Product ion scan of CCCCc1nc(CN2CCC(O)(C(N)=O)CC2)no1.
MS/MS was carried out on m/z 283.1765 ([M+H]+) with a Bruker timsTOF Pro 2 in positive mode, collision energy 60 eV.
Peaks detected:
over 30%: m/z 112.076 [C6H10NO+]
5 to 30%: m/z 84.045 [C4H6NO+] 94.066 [C6H8N+] 98.061 [C5H8NO+] 110.061 [C6H8NO+] 157.098 [C7H13N2O2+]
up to 5%: m/z 80.050 [C5H6N+] 82.066 [C5H8N+] 83.050 [C5H7O+] 122.061 [C7H8NO+]
